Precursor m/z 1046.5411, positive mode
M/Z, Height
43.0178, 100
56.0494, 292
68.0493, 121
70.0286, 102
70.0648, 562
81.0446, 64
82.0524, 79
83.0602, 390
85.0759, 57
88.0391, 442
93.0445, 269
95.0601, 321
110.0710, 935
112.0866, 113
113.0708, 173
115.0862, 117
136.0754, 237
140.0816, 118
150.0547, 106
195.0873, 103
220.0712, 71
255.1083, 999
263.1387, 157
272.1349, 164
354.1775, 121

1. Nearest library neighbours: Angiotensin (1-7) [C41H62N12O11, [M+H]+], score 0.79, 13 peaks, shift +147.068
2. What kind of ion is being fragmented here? [M+H]+
3. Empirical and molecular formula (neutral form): C50H71N13O12
4. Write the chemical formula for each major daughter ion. 255.1083 C10H15N4O4+; 110.0710 C5H8N3+; 88.0391 C3H6NO2+; 83.0602 C4H7N2+; 70.0648 C4H8N+
5. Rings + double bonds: 22
6. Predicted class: Carboxylic acids and derivatives / Amino acids, peptides, and analogues
7. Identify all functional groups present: carboxylic acid, amide, phenol, primary amine, guanidine, benzene ring, pyrrolidine
8. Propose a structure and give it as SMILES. CCC(C)C(NC(=O)C(Cc1ccc(O)cc1)NC(=O)C(NC(=O)C(CCCN=C(N)N)NC(=O)C(N)CC(=O)O)C(C)C)C(=O)NC(Cc1cnc[nH]1)C(=O)N1CCCC1C(=O)NC(Cc1ccccc1)C(=O)O
9. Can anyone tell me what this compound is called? Angiotensin ii
10. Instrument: Orbitrap ID-X, MSn scans merged into one pseudo-MS2
11. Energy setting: stepped or merged NCE 20/40/45/60
